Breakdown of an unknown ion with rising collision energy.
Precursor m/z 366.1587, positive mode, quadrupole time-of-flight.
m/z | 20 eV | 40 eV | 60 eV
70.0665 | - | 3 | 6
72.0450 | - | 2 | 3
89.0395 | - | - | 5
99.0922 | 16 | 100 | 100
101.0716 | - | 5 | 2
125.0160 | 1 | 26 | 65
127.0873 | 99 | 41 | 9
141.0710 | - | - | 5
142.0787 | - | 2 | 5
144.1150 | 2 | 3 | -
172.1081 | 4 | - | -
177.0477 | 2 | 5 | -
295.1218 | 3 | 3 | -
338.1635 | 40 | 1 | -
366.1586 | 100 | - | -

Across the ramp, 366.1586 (C18H25ClN3O3+) is the base peak at the low end and 99.0922 (C5H11N2+) at the high end.
adduct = [M+H]+
formula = C18H24ClN3O3
smiles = CN1CCN(CC(=O)NC2(Cc3ccc(Cl)cc3)CCOC2)CC1=O
